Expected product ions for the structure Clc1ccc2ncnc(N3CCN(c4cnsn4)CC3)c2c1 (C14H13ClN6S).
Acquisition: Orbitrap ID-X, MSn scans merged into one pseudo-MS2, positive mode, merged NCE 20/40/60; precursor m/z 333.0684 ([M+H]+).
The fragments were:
44.049 : 4.8 [C2H6N+]
57.975 : 2.6
111.996 : 3.3 [C3H2N3S+]
117.057 : 17.4
127.041 : 6.5
128.028 : 3.1 [C4H6N3S+]
138.010 : 4.0
139.006 : 3.7
144.068 : 9.9
154.041 : 3.4
162.010 : 7.2
163.006 : 3.6 [C8H4ClN2+]
165.021 : 21.6 [C8H6ClN2+]
179.037 : 82.2
206.048 : 52.8 [C10H9ClN3+]
333.068 : 100.0 [C14H14ClN6S+]
